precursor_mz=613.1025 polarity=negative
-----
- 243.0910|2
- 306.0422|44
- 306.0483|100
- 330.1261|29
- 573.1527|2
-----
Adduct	[2M-H]-
Neutral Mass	307.0539
Formula	C12H10FN5O2S
Rdbe	10
Instrument	Bruker timsTOF Pro 2
Collision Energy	stepped 20/40/60 eV
Ccs	240.6
